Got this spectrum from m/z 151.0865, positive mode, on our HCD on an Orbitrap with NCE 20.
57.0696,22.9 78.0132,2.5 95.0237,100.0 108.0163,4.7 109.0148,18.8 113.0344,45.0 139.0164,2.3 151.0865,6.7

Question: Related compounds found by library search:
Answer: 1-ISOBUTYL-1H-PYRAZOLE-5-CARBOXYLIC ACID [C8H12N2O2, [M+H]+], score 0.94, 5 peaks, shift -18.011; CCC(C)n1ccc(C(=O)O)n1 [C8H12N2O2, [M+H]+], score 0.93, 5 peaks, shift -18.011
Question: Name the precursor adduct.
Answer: [M+H-H2O]+
Question: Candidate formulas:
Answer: C8H12N2O2 (-0.5 ppm)
Question: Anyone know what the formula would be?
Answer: C8H12N2O2
Question: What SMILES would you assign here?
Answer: CC(C)Cn1ccc(C(=O)O)n1
Question: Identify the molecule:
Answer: 1-ISOBUTYL-1H-PYRAZOLE-3-CARBOXYLIC ACID
